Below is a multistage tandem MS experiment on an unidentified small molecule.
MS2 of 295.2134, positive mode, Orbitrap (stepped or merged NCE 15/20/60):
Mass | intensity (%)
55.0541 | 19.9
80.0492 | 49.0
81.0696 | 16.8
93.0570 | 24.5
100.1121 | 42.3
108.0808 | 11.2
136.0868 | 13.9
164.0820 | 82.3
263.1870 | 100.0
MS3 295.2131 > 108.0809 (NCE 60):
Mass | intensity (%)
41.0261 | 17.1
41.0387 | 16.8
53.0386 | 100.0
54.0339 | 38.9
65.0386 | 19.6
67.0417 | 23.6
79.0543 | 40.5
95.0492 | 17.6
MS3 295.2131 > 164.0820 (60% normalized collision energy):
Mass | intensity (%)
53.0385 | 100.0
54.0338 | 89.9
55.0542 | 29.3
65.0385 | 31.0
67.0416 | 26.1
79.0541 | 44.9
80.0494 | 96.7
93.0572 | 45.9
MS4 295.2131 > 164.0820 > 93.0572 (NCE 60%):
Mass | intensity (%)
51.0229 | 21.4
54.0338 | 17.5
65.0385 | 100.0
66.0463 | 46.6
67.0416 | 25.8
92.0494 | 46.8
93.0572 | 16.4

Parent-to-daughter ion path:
C15H27N4O2+ -(C8H17N3O2)-> C7H10N+
C15H27N4O2+ -(C7H17NO)-> C8H10N3O+ -(C2H3N2O)-> C6H7N+
1. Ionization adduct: [M+H]+
2. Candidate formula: C15H26N4O2
3. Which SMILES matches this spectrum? CCC(CC)(CNC(=O)C1(Cc2cn[nH]n2)CCC1)OC
